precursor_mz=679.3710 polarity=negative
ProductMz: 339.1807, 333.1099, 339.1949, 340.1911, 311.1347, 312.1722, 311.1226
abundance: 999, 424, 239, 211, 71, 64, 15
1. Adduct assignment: [2M-H]-
2. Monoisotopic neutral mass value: 340.1899
3. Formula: C19H24N4O2
4. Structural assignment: O=C(O)C1CN(Cc2nnc3n2CCCCC3)CC1c1ccccc1
5. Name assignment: (3S,4S)-4-phenyl-1-({5H,6H,7H,8H,9H-[1,2,4]triazolo[4,3-a]azepin-3-yl}methyl)pyrrolidine-3-carboxylic acid
6. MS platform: Bruker timsTOF Pro 2
7. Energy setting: 40 eV
8. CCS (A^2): 256.9
